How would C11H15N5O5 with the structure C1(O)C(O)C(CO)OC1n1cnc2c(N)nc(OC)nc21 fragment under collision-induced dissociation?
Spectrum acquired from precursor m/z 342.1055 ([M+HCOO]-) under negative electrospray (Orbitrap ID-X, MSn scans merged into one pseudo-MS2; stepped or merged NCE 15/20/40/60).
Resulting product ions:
Large [over 30%]: 164.0575 / 133.0155 / 149.0341. Medium [5 to 30%]: 106.0285 / 44.9976 / 296.0993 / 41.9984. Small [up to 5%]: 132.0315 / 107.0363.
